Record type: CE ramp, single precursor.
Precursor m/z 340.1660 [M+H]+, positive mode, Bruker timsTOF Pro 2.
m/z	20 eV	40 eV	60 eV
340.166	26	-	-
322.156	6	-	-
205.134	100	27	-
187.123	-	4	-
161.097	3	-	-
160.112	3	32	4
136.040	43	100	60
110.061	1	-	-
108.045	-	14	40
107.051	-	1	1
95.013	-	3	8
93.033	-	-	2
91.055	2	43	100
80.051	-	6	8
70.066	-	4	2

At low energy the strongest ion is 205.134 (C12H17N2O+), but at high energy 91.055 (C7H7+) outgrows it.
Fragments: 205.134 C12H17N2O+, 160.112 C11H14N+, 136.040 C7H6NO2+, 108.045 C6H6NO+, 91.055 C7H7+
Formula: C19H21N3O3
Smiles: Cc1nc(O)ccc1C(=O)NC1CCCN(Cc2ccccc2)C1=O
